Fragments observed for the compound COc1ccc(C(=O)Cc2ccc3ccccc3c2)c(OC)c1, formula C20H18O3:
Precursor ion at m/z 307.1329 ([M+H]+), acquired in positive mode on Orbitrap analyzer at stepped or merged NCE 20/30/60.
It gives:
Peak m/z	I [%]
109.065	4
122.036	10
141.070	25
151.075	5
165.055	100
169.065	4
307.133	14
